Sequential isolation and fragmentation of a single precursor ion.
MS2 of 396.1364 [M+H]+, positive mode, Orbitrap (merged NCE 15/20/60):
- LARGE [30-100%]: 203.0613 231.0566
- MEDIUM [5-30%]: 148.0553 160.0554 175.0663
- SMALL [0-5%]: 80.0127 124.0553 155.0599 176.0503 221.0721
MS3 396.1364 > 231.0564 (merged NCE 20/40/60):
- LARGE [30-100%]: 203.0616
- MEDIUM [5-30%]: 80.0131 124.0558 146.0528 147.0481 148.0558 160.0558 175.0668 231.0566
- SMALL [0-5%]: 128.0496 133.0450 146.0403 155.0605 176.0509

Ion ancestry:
C21H19FN3O4+ -(C9H11NO2)-> C12H8FN2O2+
formula	C21H18FN3O4
smiles	O=C(Cn1nc(-c2ccccc2F)ccc1=O)NC(Cc1ccccc1)C(=O)O
